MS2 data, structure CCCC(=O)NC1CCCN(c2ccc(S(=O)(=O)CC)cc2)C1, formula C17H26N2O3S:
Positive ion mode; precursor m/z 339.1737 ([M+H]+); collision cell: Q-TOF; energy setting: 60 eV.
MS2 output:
+++ (above 30% of base peak) | 159.1048 [C11H13N+]
++ (5-30%) | 224.0739 [C11H14NO2S+],158.0967 [C11H12N+],131.0732 [C9H9N+],130.0655 [C9H8N+],84.0807 [C5H10N+]
+ (below 5%) | 196.0428 [C9H10NO2S+],152.0171 [C7H6NOS+],144.0813 [C10H10N+],118.0650 [C8H8N+],117.0569 [C8H7N+],105.0576 [C7H7N+],103.0416 [C7H5N+]
